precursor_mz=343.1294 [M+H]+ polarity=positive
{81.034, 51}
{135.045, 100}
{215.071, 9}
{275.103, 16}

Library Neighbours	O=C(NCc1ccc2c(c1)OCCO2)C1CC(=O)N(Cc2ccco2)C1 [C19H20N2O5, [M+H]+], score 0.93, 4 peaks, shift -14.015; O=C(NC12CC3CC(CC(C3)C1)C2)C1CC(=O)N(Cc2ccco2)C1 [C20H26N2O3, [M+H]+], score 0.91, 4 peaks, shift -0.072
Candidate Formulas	C18H18N2O5 (+1.6 ppm), C10H23ClN6O3S (-5.7 ppm), C15H22N2O5S (-8.2 ppm); 76 CHNOPSFCl formulas within 10 ppm
Formula	C18H18N2O5
Smiles	O=C(NCc1ccc2c(c1)OCO2)C1CC(=O)N(Cc2ccco2)C1
Instrument	Bruker timsTOF Pro 2
Collision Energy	20 eV
Ccs	182.5
